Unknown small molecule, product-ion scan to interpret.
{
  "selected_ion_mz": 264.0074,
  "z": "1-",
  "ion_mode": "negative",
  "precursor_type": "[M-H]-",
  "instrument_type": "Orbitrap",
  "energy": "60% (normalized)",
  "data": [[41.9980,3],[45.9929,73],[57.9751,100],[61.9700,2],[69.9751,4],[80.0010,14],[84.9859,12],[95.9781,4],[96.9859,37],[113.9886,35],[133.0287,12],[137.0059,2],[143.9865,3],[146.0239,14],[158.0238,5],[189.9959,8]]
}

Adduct [M-H]- -> M = 264.0074 + 1.0073 = 265.0147 Da
Of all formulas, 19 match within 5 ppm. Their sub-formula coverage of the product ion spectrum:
C5H7F4N3O3S +0.9 ppm, 92%
C7H11ClF3NO2S -1.6 ppm, 82%
C9H10F2NO2PS +3.3 ppm, 72%
C10H7N3O4S -4.0 ppm, 100%
Final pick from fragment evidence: C10H7N3O4S, at -4.0 ppm, RDBE 9.
Explaining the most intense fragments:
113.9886 C3H2N2OS-, loss of C7H4NO3
96.9859 C3HN2S-, loss of C7H5NO4
95.9781 C3N2S-, loss of C7H6NO4
84.9859 C2HN2S-, loss of C8H5NO4
45.9929 NO2-, loss of C10H6N2O2S
Fragmentation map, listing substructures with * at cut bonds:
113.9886 *c1ncc([N+](*)=O)s1
96.9859 *Nc1ncc(*)s1
95.9781 *Nc1ncc(*)s1
Molecule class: Benzene and substituted derivatives / Benzoic acids and derivatives
The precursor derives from Tizoxanide (C10H7N3O4S), SMILES O=C(Nc1ncc([N+](=O)[O-])s1)c1ccccc1O.
